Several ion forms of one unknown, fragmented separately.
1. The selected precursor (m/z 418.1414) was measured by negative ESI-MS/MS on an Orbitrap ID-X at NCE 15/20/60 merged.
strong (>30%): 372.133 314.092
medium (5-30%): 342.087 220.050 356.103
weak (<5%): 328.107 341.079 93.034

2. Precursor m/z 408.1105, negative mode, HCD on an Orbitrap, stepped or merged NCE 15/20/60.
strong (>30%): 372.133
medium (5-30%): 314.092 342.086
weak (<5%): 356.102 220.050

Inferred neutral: 373.1432 from 418.1414 as [M+HCOO]-, 373.1411 from 408.1105 as [M+Cl]-
{"formula": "C22H19N3O3", "fragments": "from the [M+HCOO]- precursor, 356.103 C21H14N3O3-, 342.087 C20H12N3O3-, 314.092 C19H12N3O2-, 93.034 C6H5O-", "class": "Diphenylethers", "smiles": "COc1cc2ncnc(Nc3ccc(Oc4ccccc4)cc3)c2cc1OC"}
